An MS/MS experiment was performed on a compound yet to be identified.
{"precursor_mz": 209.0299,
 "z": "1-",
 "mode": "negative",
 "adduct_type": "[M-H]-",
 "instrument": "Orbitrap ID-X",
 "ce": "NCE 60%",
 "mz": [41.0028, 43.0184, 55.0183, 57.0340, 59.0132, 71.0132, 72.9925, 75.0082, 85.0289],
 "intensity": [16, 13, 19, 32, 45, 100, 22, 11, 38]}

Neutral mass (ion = [M-H]-): 209.0299 + 1.0073 = 210.0372 Da.
7 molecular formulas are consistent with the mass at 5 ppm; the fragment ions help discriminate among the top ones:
C6H9F2N2O2P +1.0 ppm, 89%
C6H10O8 -1.9 ppm, 100%
C7H11FO4S +4.6 ppm, 100%
Fragment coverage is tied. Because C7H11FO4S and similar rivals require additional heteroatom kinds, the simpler C6H10O8 is chosen (-1.9 ppm; RDBE 2).
How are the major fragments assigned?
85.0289 C4H5O2-, loss of C2H4O6
72.9925 C2HO3-, loss of C4H8O5
71.0132 C3H3O2-, loss of C3H6O6
59.0132 C2H3O2-, loss of C4H6O6; acetate or sugar cross-ring ion
57.0340 C3H5O-, loss of C3H4O7
Biosynthetic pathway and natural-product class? Fatty acids > Fatty Acids and Conjugates > Hydroxy fatty acids
Which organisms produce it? Homo sapiens, Solanum lycopersicum and 1 more
So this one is mucic acid, C6H10O8, with SMILES O=C(O)C(O)C(O)C(O)C(O)C(=O)O.
